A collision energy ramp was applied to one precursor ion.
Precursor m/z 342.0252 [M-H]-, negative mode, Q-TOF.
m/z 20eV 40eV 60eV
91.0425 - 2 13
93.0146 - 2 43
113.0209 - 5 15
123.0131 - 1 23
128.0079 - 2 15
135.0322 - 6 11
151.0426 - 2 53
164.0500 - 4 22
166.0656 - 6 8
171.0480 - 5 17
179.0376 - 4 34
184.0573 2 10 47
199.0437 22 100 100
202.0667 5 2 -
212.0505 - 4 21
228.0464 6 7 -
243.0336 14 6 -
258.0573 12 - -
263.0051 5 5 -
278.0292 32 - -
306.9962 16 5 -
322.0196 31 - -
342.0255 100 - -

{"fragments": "322.0196 C14H9FNO5S-; 306.9962 C13H6FNO5S-; 278.0292 C13H9FNO3S-; 135.0322 C7H5NO2-; 128.0079 C6H2F2O-; 113.0209 C6H3F2-; 93.0146 C6H2F-; 91.0425 C6H5N-", "formula": "C14H11F2NO5S", "name": "4-(2,4-difluoro-6-methoxybenzenesulfonamido)benzoic acid", "smiles": "COc1cc(F)cc(F)c1S(=O)(=O)Nc1ccc(C(=O)O)cc1"}
